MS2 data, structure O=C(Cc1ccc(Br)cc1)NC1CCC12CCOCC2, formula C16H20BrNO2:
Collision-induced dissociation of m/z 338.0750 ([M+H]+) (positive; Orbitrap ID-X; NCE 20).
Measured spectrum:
43.018 29 C2H3O+
55.054 41 C4H7+
79.054 201 C6H7+
81.070 473 C6H9+
95.085 46 C7H11+
97.101 33 C7H13+
107.085 162 C8H11+
125.096 391 C8H13O+
142.122 161 C8H16NO+
168.965 48 C7H6Br+
213.986 270 C8H9BrNO+
338.074 999 C16H21BrNO2+
